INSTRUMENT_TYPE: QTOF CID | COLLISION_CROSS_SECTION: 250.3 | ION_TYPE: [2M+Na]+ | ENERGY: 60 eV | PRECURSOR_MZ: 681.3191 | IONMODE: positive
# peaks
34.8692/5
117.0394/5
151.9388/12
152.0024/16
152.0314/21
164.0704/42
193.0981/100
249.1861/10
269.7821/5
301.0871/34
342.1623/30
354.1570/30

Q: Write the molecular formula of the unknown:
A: C16H27NO4S
Q: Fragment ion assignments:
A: 301.0871 C15H18NaO3S+
Q: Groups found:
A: amide; sulfone
Q: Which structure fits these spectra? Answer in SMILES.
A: CS(=O)(=O)C1(C(=O)NCC2CCC3(CCCCC3)O2)CCC1
